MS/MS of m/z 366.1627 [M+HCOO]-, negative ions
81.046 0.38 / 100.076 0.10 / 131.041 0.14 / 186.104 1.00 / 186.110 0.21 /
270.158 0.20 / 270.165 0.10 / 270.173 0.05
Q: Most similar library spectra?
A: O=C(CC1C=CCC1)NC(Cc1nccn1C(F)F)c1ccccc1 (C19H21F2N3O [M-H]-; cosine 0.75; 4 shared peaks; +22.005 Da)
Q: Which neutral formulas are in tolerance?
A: C17H21F2N3O (-2.4 ppm), C12H19N9O2 (-5.2 ppm), C15H26F2NO2P (-7.6 ppm), C11H23F4N3O3 (-9.5 ppm); 26 CHNOPSFCl formulas within 10 ppm
Q: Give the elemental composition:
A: C17H21F2N3O
Q: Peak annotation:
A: 186.104 C11H12N3-; 131.041 C5H5F2N2-; 100.076 C5H10NO-; 81.046 C4H5N2-
Q: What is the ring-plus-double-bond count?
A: 8
Q: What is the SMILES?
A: CCCCC(=O)NC(Cc1nccn1C(F)F)c1ccccc1
Q: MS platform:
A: Bruker timsTOF Pro 2
Q: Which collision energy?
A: 40 eV
Q: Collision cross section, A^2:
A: 182.6
